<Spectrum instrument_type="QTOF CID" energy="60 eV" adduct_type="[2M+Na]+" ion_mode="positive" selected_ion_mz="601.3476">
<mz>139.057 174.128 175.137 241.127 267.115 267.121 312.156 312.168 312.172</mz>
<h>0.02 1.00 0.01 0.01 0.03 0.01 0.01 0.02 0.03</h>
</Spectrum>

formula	C16H23N3O2
groups	amide; imide; tertiary amine; urea; benzene ring; pyrrolidine
smiles	O=C(NC(=O)NCC)C(C)N1CCC(c2ccccc2)C1
name	3-ethyl-1-[2-(3-phenylpyrrolidin-1-yl)propanoyl]urea
